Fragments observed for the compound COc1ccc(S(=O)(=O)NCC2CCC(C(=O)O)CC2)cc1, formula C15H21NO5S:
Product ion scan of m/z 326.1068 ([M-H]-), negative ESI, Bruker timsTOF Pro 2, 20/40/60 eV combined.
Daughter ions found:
<m_z>92.0263 93.0346 107.0377 108.0215 139.0767 155.9882 170.9999 184.0069 186.0229 326.1073</m_z>
<height>4.5 8.3 29.8 6.4 3.7 6.0 29.8 3.3 70.5 100.0</height>
Collision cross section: 168.6
